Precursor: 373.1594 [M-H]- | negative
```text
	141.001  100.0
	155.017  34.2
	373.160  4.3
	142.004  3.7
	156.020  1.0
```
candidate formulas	C20H26N2O3S (+0.7 ppm), C17H27FN2O4S (-2.4 ppm), C18H31O4PS (-3.7 ppm); 88 CHNOPSFCl formulas within 10 ppm
formula	C20H26N2O3S
smiles	CCC(CS(=O)(=O)c1ccccc1)NC(=O)c1cccn1C1CCCC1
instrument	Bruker timsTOF Pro 2
collision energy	20 eV
ccs	186.6
